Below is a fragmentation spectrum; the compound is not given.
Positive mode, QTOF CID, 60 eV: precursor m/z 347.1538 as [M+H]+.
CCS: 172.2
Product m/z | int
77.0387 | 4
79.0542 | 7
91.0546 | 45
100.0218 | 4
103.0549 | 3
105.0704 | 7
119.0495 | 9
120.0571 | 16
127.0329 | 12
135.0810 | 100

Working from [M+H]+: M = 347.1538 - 1.0073 = 346.1465 Da.
Elemental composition C17H22N4O2S (+0.5 ppm, RDBE 9), picked from 68 formulas within 10 ppm.
Product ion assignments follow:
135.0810 C9H11O+, loss of C8H12N4OS
127.0329 C5H7N2S+, loss of C12H16N2O2
120.0571 C6H6N3+, loss of C11H17NO2S
119.0495 C8H7O+, loss of C9H16N4OS
105.0704 C8H9+, loss of C9H14N4O2S
91.0546 C7H7+, loss of C10H16N4O2S; benzyl/tropylium
79.0542 C6H7+, loss of C11H16N4O2S
Here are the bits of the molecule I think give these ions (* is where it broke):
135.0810 *Cc1ccc(OC)c(C)c1
119.0495 *c1ccc(OC)c(C)c1
105.0704 *Cc1ccc(*)c(C)c1
91.0546 *c1ccc(*)c(C)c1
The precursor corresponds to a C17H22N4O2S species with structure COc1ccc(CNC(=O)N2CCN(c3nccs3)CC2)cc1C.
